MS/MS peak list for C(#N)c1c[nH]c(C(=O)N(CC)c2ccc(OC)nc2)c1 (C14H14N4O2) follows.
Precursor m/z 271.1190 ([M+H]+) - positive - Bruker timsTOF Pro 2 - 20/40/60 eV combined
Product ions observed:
93.0449(23) "C5H5N2+", 95.0607(115) "C5H7N2+", 123.0559(516) "C6H7N2O+", 138.0795(430) "C7H10N2O+", 153.1029(1000) "C8H13N2O+", 271.1195(78) "C14H15N4O2+"
